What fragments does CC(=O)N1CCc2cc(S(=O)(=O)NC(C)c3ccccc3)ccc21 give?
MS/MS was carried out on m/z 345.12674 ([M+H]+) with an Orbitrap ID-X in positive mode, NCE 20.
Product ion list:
LARGE: 345.12649, 118.06464, 241.06401, 162.09080, 224.03732, 105.06937, 176.09415
MEDIUM: 161.08316, 119.07308
